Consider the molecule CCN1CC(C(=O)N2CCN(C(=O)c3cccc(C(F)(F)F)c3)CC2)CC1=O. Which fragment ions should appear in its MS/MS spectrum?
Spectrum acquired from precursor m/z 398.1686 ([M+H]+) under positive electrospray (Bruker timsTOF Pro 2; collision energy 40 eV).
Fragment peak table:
84.045 : 6%, 112.076 : 12%, 145.027 : 5%, 155.030 : 2%, 173.021 : 100%, 216.063 : 9%, 242.080 : 14%, 259.106 : 21%, 313.116 : 3%, 341.111 : 32%, 378.161 : 2%
